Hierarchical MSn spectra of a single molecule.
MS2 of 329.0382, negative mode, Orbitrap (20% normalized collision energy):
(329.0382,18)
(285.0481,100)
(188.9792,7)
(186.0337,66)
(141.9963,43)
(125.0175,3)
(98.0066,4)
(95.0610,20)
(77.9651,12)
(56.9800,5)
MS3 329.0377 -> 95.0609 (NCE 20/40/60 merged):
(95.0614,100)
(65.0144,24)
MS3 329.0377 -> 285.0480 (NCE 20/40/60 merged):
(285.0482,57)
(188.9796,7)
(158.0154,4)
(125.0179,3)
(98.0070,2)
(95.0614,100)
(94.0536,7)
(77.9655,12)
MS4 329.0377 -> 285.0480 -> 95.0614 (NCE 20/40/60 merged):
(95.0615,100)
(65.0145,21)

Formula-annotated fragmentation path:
C11H13N4O4S2- -(C6H6N2O4S2)-> C5H7N2-
C11H13N4O4S2- -(CO2)-> C10H13N4O2S2- -(C5H6N2O2S2)-> C5H7N2-
{"adduct": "[M-H]-", "formula": "C11H14N4O4S2", "smiles": "Cc1n[nH]c(C)c1S(=O)(=O)NCCc1nc(C(=O)O)cs1"}
